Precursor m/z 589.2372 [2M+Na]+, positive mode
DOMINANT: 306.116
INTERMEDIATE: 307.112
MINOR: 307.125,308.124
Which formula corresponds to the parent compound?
C14H21NO3S
Which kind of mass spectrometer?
Bruker timsTOF Pro 2
Collision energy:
40 eV
CCS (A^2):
236.4
